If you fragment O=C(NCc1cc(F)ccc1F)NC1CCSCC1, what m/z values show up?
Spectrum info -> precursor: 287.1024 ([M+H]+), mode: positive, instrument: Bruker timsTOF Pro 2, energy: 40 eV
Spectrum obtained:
#m/z	relative abundance	ion
67.0548	7	C5H7+
99.0258	2	C5H7S+
101.0425	100	C5H9S+
118.0695	8	C5H12NS+
127.0359	59	C7H5F2+
